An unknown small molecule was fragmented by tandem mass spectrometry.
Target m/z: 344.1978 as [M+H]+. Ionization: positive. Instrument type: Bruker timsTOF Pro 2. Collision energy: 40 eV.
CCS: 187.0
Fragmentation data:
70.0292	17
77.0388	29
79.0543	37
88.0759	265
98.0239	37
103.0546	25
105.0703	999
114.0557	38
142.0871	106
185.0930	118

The [M+H]+ assignment implies a neutral mass of 344.1978 - 1.0073 = 343.1905 Da.
10 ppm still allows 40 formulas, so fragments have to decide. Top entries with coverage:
C16H26FN3O4 -0.6 ppm, 100%
C19H25N3O3 +2.7 ppm, 100%
C13H26N7O2P +5.7 ppm, 100%
C16H29N3O3S -7.1 ppm, 100%
C12H22FN9O2 +7.2 ppm, 100%
Tie-break: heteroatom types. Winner C19H25N3O3 (+2.7 ppm, RDBE 9); runner-up C16H26FN3O4 needs more element kinds.
Top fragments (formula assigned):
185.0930 C8H13N2O3+, loss of C11H13N
142.0871 C7H12NO2+, loss of C12H14N2O
114.0557 C5H8NO2+, loss of C14H18N2O
105.0703 C8H9+, loss of C11H17N3O3
88.0759 C4H10NO+, loss of C15H16N2O2
Correct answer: C#CCN(Cc1ccc(C)cc1)C(=O)NCCC(=O)N1CCOCC1 with formula C19H25N3O3
